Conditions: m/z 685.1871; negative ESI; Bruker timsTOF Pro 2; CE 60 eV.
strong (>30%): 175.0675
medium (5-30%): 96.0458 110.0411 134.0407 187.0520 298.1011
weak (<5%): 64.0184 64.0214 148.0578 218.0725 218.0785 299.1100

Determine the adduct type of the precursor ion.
[2M-H]-
Provide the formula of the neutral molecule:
C17H14FN3O4
Interpreted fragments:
175.0675 C10H8FN2-; 96.0458 C5H6NO-; 64.0184 C4H2N-
Suggested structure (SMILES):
Cc1c(C(=O)NCc2ccc(C(=O)O)o2)cnn1-c1ccc(F)cc1
